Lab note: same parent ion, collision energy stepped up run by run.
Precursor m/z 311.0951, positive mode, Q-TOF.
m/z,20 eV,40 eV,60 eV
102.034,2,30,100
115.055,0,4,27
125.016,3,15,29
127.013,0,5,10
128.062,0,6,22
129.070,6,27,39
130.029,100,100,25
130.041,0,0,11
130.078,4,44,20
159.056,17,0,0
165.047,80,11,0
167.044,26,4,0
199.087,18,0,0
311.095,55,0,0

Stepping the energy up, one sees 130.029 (C8H4NO+) lose its lead to 102.034 (C7H4N+).
1. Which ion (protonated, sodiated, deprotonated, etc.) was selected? [M+H]+
2. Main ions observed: 199.087 C12H11N2O+; 165.047 C10H10Cl+; 159.056 C9H7N2O+; 130.078 C10H10+; 130.029 C8H4NO+; 129.070 C10H9+; 128.062 C10H8+; 125.016 C7H6Cl+
3. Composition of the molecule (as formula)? C18H15ClN2O
4. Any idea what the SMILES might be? N#Cc1cccc(C(=O)N2CCCC2c2ccc(Cl)cc2)c1
